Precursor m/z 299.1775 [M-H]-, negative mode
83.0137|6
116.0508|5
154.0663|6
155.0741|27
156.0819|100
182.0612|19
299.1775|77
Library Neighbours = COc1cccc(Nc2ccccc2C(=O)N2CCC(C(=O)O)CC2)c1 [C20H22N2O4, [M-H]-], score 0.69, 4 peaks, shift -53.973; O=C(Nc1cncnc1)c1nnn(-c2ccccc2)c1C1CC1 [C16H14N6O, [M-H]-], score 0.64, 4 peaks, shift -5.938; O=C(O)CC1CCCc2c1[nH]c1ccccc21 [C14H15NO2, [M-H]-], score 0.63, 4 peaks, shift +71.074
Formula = C18H24N2O2
Groups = lactam, benzene ring, indole
Smiles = CC(C)OCCCN1C(=O)CCC1c1c[nH]c2ccccc12
Instrument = Orbitrap ID-X
Collision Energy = NCE 45
